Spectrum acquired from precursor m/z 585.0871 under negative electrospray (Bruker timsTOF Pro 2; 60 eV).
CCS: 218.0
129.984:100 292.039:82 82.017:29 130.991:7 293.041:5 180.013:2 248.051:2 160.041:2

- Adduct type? [2M-H]-
- What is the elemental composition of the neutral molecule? C12H11N3O4S
- Compound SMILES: c1cc2c(cc1C(=O)O)CCN2S(=O)(=O)c1cnc[nH]1
